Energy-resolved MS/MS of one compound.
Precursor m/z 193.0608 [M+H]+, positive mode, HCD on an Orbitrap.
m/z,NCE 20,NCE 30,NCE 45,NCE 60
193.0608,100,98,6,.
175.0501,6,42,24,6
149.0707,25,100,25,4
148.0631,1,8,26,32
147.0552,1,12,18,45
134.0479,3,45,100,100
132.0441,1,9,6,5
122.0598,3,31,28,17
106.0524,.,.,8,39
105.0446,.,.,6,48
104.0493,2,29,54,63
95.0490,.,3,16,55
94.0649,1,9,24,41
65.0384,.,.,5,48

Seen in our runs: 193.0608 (C9H9N2O3+) tops the low-energy scan, 134.0479 (C7H6N2O+) tops the high-energy scan.
{"fragments": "175.0501 C9H7N2O2+, 149.0707 C8H9N2O+, 148.0631 C8H8N2O+, 147.0552 C8H7N2O+, 134.0479 C7H6N2O+, 106.0524 C6H6N2+, 105.0446 C6H5N2+", "formula": "C9H8N2O3", "smiles": "c1nn(C)c2c(O)cc(C(=O)O)cc12", "name": "7-hydroxy-1-methyl-1H-indazole-5-carboxylic acid"}
